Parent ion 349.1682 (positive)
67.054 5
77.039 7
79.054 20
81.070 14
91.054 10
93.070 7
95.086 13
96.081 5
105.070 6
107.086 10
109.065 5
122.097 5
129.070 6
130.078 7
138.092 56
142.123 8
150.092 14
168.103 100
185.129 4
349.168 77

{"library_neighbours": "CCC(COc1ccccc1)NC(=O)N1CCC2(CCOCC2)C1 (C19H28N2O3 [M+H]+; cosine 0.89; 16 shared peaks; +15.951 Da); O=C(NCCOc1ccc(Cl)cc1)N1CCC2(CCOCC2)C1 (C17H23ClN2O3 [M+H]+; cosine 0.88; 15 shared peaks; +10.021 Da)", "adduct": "[M+H]+", "formula": "C19H25ClN2O2", "precursor_ion": "C19H26ClN2O2+", "fragments": "168.103 C9H14NO2+; 138.092 C8H12NO+; 79.054 C6H7+", "smiles": "O=C(NCC1(c2cccc(Cl)c2)CC1)N1CCC2(CCOCC2)C1", "instrument": "Bruker timsTOF Pro 2", "collision_energy": "stepped 20/40/60 eV", "ccs": "183.3"}
